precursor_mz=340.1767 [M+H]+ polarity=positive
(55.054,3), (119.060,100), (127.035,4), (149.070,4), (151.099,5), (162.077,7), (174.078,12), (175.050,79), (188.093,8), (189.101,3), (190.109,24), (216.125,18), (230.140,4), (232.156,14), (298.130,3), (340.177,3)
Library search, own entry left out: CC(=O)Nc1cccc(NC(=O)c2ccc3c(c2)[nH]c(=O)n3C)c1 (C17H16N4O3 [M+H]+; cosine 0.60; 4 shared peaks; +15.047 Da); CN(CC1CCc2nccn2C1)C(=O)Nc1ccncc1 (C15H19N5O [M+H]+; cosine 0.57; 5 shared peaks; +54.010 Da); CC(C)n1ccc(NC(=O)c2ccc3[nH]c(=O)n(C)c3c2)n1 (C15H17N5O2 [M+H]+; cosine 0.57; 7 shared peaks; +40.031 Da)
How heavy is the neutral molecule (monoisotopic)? 339.1695
Molecular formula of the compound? C18H21N5O2
Give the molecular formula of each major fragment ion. 175.050 C9H7N2O2+; 151.099 C9H13NO+; 119.060 C7H7N2+; 55.054 C4H7+
Contained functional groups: amide; piperidine; furan; pyrazole
Structure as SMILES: Cn1cc(-c2ccc(C(=O)N3CCC(c4ccnn4C)CC3)o2)cn1
MS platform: Orbitrap ID-X
Energy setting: NCE 45%
